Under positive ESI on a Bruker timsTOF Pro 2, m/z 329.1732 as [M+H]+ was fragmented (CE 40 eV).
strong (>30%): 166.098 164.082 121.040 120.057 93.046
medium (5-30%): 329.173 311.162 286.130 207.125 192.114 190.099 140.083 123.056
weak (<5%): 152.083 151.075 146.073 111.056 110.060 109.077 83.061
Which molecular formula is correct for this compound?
C16H20N6O2
Give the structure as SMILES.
COc1cc(C)nc(N2CCN(C(=O)c3cnc(C)cn3)CC2)n1
